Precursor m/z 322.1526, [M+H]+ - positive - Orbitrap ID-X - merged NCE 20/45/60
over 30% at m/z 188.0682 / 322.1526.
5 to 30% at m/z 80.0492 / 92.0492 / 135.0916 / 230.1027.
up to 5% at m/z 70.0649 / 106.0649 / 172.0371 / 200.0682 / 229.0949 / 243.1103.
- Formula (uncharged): C17H18F3N3
- Resolved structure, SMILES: FC(F)(F)c1cccc(N2CCN(Cc3ccncc3)CC2)c1
